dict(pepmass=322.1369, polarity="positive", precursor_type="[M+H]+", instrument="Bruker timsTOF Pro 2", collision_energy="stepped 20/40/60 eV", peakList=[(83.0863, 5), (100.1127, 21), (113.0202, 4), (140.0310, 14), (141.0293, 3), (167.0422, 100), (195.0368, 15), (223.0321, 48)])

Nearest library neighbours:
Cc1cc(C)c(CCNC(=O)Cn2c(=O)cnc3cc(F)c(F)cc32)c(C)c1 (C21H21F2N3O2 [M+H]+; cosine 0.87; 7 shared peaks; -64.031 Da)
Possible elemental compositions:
C18H21ClFNO (+0.2 ppm), C16H17F2N3O2 (+2.3 ppm), C16H20FN3OS (-4.6 ppm), C10H19F4N3O4 (-4.8 ppm), C13H24ClN3O2S (+5.8 ppm); 42 CHNOPSFCl formulas within 10 ppm
What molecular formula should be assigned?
C16H17F2N3O2
Unsaturation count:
9
Structure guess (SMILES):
Fc1cc2ncc(=O)n(CC(=O)N3CCCC3(C)C)c2cc1F
